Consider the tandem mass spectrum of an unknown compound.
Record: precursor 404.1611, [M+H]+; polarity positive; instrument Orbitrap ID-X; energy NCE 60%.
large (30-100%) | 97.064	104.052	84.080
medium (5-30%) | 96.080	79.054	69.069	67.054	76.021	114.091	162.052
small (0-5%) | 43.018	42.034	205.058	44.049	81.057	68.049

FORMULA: C18H24F3N3O2S
SMILES: O=C(NCC1(N2CCSCC2)CCOCC1)Nc1cccc(C(F)(F)F)c1
